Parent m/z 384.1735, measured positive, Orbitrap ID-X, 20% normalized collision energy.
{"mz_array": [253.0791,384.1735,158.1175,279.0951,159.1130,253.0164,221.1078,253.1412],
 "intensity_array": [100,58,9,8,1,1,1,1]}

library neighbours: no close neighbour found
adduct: [M+H]+
candidate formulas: C11H23F2N9O2S (-0.3 ppm), C21H25N3O2S (-1.4 ppm), C15H28Cl2FN5O (+1.9 ppm), C13H24ClF2N7O2 (+3.7 ppm), C12H25F4N3O6 (-4.5 ppm); 41 CHNOPSFCl formulas within 5 ppm
formula: C21H25N3O2S
fragments: 279.0951 C17H15N2S+, 253.0791 C15H13N2S+, 158.1175 C8H16NO2+
class: Dibenzothiazepines
smiles: OCCOCCN1CCN(C2=Nc3ccccc3Sc3ccccc32)CC1
name: quetiapine
